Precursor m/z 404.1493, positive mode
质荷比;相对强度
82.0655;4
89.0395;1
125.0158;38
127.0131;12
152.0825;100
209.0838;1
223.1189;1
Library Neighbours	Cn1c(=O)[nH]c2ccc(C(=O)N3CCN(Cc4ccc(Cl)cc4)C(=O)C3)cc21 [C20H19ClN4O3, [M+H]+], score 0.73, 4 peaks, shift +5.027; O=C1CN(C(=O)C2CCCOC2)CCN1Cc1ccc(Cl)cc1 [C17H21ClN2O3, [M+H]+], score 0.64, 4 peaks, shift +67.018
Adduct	[M+H]+
Neutral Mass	403.1411
Formula	C19H22ClN5O3
Groups	amide; lactam; benzene ring; piperazine; aryl chloride
Smiles	c1cc(Cl)ccc1CN1CCN(C(=O)Cn2nc3n(c2=O)CCCC3)CC1=O
Instrument	Bruker timsTOF Pro 2
Collision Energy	40 eV
Ccs	196.8
